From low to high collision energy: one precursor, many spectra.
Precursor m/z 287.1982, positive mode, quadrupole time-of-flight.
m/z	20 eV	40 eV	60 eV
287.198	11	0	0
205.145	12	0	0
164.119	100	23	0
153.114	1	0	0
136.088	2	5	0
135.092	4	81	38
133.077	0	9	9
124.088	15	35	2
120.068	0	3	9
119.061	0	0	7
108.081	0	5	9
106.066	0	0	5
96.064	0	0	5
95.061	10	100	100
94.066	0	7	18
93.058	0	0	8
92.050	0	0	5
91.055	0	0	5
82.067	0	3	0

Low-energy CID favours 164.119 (C9H14N3+), whereas high-energy CID favours 95.061 (C5H7N2+).
ADDUCT	[M+H]+
FRAGMENTS	205.145 C11H17N4+; 164.119 C9H14N3+; 135.092 C8H11N2+; 124.088 C6H10N3+; 95.061 C5H7N2+; 94.066 C6H8N+
FORMULA	C15H22N6
SMILES	Cc1nnc(CN2CCCC2c2cnn(C)c2)n1C1CC1
